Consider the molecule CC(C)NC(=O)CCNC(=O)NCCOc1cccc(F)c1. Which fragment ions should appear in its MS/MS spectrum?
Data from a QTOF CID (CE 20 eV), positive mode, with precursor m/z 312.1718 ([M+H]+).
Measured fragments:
productMz = np.array([312.173, 253.099, 211.088, 157.098, 156.083, 131.119, 115.051, 114.092, 113.108])
abundance = np.array([4, 24, 2, 78, 44, 100, 8, 9, 4])
